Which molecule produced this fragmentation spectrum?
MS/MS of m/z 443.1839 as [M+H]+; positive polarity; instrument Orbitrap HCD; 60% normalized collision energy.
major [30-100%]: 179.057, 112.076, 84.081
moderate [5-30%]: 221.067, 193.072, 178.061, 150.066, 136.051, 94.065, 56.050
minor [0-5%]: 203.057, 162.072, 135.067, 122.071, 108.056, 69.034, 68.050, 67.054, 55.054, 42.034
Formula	C21H23FN6O4
Smiles	c12[nH]c(CCC(=O)N3CCC(C(=O)Nc4cccc(F)c4)CC3)nc1n(C)c(=O)[nH]c2=O
